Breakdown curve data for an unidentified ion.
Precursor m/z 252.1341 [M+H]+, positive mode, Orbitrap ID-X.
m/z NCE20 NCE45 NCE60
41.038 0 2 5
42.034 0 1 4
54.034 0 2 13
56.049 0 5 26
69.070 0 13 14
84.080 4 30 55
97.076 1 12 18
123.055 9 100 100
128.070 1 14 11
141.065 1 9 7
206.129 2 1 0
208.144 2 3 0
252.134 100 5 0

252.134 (C12H18N3O3+) dominates at low energy and 123.055 (C6H7N2O+) at high energy.
Molecular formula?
C12H17N3O3
Structure, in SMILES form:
Cc1cc(C(=O)N2CCCCC2C(=O)O)n(C)n1
